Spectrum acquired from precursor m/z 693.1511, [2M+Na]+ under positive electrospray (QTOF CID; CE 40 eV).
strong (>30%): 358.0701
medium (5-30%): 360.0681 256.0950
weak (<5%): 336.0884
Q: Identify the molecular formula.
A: C14H16F3NO3S
